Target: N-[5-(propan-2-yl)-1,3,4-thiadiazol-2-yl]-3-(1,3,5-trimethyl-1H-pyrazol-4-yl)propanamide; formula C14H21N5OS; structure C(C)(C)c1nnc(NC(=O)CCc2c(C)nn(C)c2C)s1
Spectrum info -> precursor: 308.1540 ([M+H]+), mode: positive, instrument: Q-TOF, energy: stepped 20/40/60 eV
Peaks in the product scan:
LARGE, 30-100%: 308.155 [C14H22N5OS+], 165.103 [C9H13N2O+], 144.060 [C5H10N3S+], 123.092 [C7H11N2+]
MEDIUM, 5-30%: 111.092 [C6H11N2+], 75.002
SMALL, 0-5%: 146.056, 127.033 [C5H7N2S+], 102.038
